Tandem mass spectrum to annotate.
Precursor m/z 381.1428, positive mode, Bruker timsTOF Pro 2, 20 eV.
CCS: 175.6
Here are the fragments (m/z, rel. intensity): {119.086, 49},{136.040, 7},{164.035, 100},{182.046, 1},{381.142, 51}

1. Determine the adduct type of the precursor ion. [M+H]+
2. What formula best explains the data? C19H19F3N2O3
3. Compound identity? N-[2-(4-methylphenyl)ethyl]-N-(2,2,2-trifluoroethyl)-2H,3H-[1,4]dioxino[2,3-b]pyridine-6-carboxamide
4. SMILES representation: Cc1ccc(CCN(CC(F)(F)F)C(=O)c2ccc3c(n2)OCCO3)cc1
